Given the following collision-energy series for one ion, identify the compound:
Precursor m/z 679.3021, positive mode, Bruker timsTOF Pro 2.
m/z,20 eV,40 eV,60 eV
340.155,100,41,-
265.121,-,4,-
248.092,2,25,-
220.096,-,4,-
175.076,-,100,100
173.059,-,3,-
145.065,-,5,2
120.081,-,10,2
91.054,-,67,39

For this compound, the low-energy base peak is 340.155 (C20H22NO4+) and the high-energy base peak is 175.076 (C11H11O2+).
Which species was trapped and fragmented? [2M+H]+. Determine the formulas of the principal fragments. 340.155 C20H22NO4+; 248.092 C13H14NO4+; 175.076 C11H11O2+; 120.081 C8H10N+; 91.054 C7H7+. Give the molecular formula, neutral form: C20H21NO4. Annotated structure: O=C(O)CN(Cc1ccccc1)C(=O)c1cccc(C2CCOC2)c1.
